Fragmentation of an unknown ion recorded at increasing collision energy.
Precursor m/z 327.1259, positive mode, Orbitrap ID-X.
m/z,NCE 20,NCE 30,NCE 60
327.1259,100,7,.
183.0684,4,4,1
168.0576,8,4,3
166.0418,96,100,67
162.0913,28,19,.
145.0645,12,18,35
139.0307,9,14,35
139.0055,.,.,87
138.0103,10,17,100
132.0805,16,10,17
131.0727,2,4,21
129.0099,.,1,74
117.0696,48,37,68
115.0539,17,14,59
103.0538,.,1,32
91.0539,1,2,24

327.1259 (C19H20ClN2O+) is most intense at low collision energy but is overtaken by 138.0103 (C7H5ClN+) at high collision energy.
By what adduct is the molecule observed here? [M+H]+. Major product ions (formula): 166.0418 C9H9ClN+, 162.0913 C10H12NO+, 145.0645 C10H9O+, 138.0103 C7H5ClN+, 132.0805 C9H10N+, 131.0727 C9H9N+, 117.0696 C9H9+, 115.0539 C9H7+. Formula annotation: C19H19ClN2O. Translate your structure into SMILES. CCC(=NNC(=O)C1CC1c1ccccc1)c1cccc(Cl)c1.
